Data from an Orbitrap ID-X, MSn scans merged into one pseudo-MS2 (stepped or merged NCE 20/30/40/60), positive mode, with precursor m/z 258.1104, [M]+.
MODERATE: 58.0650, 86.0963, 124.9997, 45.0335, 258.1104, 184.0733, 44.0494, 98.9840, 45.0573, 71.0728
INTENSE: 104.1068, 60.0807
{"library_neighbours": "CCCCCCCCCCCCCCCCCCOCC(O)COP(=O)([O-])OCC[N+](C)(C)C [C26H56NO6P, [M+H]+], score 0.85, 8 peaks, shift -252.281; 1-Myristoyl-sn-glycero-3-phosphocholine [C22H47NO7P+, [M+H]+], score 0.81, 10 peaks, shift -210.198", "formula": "C8H21NO6P+", "class": "Glycerophospholipids / Glycerophosphocholines", "np_class": "Fatty acids > Glycerophospholipids", "groups": "alcohol, quaternary ammonium, phosphate", "smiles": "C[N+](C)(C)CCOP(=O)(O)OCC(O)CO", "name": "Choline Alfoscerate", "reported_from": "Homo sapiens, Caenorhabditis elegans"}
